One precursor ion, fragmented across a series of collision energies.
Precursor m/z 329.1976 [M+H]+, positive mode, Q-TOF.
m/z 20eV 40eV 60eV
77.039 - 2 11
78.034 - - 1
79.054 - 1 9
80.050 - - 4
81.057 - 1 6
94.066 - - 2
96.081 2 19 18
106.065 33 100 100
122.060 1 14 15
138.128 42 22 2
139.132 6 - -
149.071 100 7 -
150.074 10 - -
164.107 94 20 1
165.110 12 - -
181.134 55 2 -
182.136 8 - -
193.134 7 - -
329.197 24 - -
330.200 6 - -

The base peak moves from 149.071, C8H9N2O+, at the lowest energy to 106.065, C7H8N+, at the highest.
Assigned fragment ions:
181.134 C10H17N2O+; 164.107 C10H14NO+; 149.071 C8H9N2O+; 138.128 C9H16N+; 122.060 C7H8NO+; 106.065 C7H8N+; 96.081 C6H10N+; 77.039 C6H5+
Which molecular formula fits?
C18H24N4O2
Assigned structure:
N(Cc1ccc(NC(N)=O)cc1)C(=O)c1cc(C)n(C(C)C)c1C
